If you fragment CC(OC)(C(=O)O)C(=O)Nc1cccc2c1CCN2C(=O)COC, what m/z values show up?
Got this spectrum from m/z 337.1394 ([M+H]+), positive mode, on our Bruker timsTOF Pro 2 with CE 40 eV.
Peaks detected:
HIGH: 147.093 [C9H11N2+]	173.108 [C11H13N2+]	187.087 [C11H11N2O+]	201.103 [C12H13N2O+]	205.098 [C11H13N2O2+]	207.114 [C11H15N2O2+]. MID: 132.077	135.093 [C8H11N2+]	158.086 [C10H10N2+]	171.092 [C11H11N2+]	175.088 [C10H11N2O+]	185.072 [C11H9N2O+]	186.080 [C11H10N2O+]	199.088 [C12H11N2O+]	231.113 [C13H15N2O2+]	233.130 [C13H17N2O2+].
Collision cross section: 182.1
